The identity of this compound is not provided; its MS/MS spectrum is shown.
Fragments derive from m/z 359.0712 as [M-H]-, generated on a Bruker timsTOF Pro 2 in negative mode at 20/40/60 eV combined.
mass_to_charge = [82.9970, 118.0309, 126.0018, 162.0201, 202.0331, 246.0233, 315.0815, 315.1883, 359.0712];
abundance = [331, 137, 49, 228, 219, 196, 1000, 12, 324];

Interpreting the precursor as [M-H]- gives M = 359.0712 + 1.0073, i.e. 360.0785 Da.
137 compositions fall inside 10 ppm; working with C17H16N2O5S (+1.3 ppm; RDBE 11).
Fragment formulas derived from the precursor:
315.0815 C16H15N2O3S-, loss of carbon dioxide (CO2)
202.0331 C11H8NOS-, loss of C6H7NO4
126.0018 C5H4NOS-, loss of C12H11NO4
118.0309 C7H4NO-, loss of C10H11NO4S
82.9970 C4H3S-, loss of C13H12N2O5
The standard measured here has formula C17H16N2O5S and structure O=C(Nc1cccc(C(=O)N2CCOCC2C(=O)O)c1)c1cccs1.
